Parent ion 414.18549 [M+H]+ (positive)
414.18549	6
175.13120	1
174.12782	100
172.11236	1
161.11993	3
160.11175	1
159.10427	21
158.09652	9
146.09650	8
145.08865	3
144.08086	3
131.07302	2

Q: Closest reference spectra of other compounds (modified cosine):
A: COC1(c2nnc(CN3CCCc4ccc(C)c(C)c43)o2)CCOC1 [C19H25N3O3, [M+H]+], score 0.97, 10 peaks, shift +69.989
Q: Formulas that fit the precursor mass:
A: C22H27N3O3S (+2.2 ppm), C18H26F2N5O2P (-2.4 ppm), C20H29F2N3S2 (+2.7 ppm), C14H23F4N7O3 (-4.0 ppm), C19H25F2N3O5 (+4.8 ppm); 59 CHNOPSFCl formulas within 5 ppm
Q: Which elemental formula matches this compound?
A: C22H27N3O3S
Q: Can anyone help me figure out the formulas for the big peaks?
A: 174.12782 C12H16N+, 159.10427 C11H13N+, 158.09652 C11H12N+
Q: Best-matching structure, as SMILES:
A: Cc1cc(C)c2c(c1)N(CC(=O)N1c3ccc(S(N)(=O)=O)cc3CC1C)CCC2
Q: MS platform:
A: Orbitrap ID-X
Q: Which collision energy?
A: NCE 20/30/60 merged
